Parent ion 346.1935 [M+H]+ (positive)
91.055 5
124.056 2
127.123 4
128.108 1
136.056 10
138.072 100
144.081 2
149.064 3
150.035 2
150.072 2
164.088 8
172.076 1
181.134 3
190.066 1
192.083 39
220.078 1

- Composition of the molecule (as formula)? C19H24FN3O2
- Fragmentation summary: 192.083 C11H11FNO+; 164.088 C10H11FN+; 138.072 C8H9FN+; 136.056 C8H7FN+; 91.055 C7H7+
- Neutral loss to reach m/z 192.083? C8H14N2O
- Which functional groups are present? lactam; benzene ring; aryl fluoride
- Assigned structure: Cc1ccc(N2CC(c3nc(CCC(C)(C)C)no3)CC2=O)c(F)c1
- Instrument: Bruker timsTOF Pro 2
- Collision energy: 40 eV
- CCS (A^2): 191.6
